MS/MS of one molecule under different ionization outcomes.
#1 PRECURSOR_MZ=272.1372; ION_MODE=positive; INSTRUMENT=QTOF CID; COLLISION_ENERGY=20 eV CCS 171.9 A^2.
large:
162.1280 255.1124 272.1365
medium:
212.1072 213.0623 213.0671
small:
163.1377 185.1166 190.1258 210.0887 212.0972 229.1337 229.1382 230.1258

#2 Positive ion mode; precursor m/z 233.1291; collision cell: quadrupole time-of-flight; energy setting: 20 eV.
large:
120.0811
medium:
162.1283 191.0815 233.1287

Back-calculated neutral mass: 249.1480 from 272.1372 as [M+Na]+, 249.1484 from 233.1291 as [M+H-NH3]+.
formula: C13H19N3O2
fragments: from the [M+H-NH3]+ precursor, 191.0815 C10H11N2O2+, 162.1283 C11H16N+, 120.0811 C8H10N+
smiles: C(=O)(CN(c1ccccc1C)C(C)C)NC(N)=O
